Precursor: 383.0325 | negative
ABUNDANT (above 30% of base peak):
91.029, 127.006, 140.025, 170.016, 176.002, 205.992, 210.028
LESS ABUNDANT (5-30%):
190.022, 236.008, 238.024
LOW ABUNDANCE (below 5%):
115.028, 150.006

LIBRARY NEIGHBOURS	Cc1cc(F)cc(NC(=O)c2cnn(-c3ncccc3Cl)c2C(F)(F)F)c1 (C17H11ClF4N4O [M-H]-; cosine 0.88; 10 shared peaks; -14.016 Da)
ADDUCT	[M-H]-
NEUTRAL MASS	384.0401
FORMULA	C16H9ClF4N4O
FRAGMENTS	238.024 C10H3F3N3O-, 210.028 C9H3F3N3-, 205.992 C9H2ClFN3-, 176.002 C8H3ClN3-, 140.025 C8H2N3-
GROUPS	amide, benzene ring, pyridine, pyrazole, trifluoromethyl, aryl fluoride, aryl chloride
SMILES	c1ccc(Cl)c(-n2ncc(C(=O)Nc3ccc(F)cc3)c2C(F)(F)F)n1
INSTRUMENT	Bruker timsTOF Pro 2
COLLISION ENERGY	60 eV
CCS	193.1
